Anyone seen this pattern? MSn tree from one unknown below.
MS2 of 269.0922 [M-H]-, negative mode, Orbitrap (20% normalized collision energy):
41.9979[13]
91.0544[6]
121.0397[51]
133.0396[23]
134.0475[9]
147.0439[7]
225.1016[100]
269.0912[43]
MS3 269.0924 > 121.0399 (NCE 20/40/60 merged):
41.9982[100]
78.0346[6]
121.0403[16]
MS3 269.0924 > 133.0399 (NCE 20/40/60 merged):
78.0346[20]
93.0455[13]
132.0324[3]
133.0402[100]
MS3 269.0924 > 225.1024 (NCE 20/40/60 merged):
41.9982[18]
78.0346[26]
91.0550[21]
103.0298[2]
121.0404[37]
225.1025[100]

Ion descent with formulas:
C15H13N2O3- -(C9H8O2)-> C6H5N2O-
C15H13N2O3- -(C8H8O2)-> C7H5N2O-
C15H13N2O3- -(CO2)-> C14H13N2O-
formula: C15H14N2O3
smiles: O=C(NC(Cc1ccccc1)C(=O)O)c1cccnc1
name: 3-phenyl-2-[(pyridin-3-yl)formamido]propanoic acid
